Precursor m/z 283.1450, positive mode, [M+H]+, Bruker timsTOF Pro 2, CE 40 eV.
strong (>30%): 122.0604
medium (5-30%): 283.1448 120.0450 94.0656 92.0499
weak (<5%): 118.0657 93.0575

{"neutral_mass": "282.1368", "precursor_ion": "C17H19N2O2+", "formula": "C17H18N2O2", "groups": "amide, benzene ring, pyridine, morpholine", "smiles": "Cc1ccc(C(=O)N2CCOC(c3ccccc3)C2)cn1", "name": "4-(6-methylpyridine-3-carbonyl)-2-phenylmorpholine"}
